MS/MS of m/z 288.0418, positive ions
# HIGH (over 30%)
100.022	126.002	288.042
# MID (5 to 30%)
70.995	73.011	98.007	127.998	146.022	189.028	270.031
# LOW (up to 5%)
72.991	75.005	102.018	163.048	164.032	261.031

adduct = [M+H]+
candidate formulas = C11H8F3N3OS (+1.8 ppm), C11H11F2N3S2 (-6.0 ppm), C12H9F3NO2P (+7.7 ppm); 49 CHNOPSFCl formulas within 10 ppm
formula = C11H8F3N3OS
fragments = 270.031 C11H7F3N3S+, 146.022 C6H3F3N+, 126.002 C5H4NOS+
smiles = Cc1ncsc1C(=O)Nc1cc(C(F)(F)F)ccn1
instrument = Bruker timsTOF Pro 2
collision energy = stepped 20/40/60 eV
ccs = 158.4
